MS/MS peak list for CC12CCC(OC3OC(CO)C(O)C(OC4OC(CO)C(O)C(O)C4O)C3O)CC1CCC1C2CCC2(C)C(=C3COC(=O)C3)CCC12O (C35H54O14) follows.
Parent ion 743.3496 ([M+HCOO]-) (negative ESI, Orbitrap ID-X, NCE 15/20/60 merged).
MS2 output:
# m/z	RelativeIntensity
55.0186	122
59.0135	861
71.0135	1000
73.0291	362
83.0136	284
85.0292	668
89.0241	128
95.0135	155
97.0292	118
99.0084	157
101.0241	662
113.0242	341
161.0451	120
311.2365	137
373.2371	240
697.3429	412
